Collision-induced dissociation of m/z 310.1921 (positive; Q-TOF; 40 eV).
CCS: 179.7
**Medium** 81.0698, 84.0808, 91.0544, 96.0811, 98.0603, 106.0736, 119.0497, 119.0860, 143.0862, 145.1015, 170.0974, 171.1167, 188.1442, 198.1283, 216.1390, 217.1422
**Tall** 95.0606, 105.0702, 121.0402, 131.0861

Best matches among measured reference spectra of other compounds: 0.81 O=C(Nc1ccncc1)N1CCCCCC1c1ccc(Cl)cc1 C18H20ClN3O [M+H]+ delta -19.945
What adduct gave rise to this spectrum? [M+H]+
MolecularFormula: C19H23N3O
Precursor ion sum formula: C19H24N3O+
Major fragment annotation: 216.1390 C14H18NO+; 131.0861 C10H11+; 121.0402 C6H5N2O+; 105.0702 C8H9+; 95.0606 C5H7N2+
Putative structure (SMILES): Cc1cccc(C2CCCCCN2C(=O)Nc2ccncc2)c1
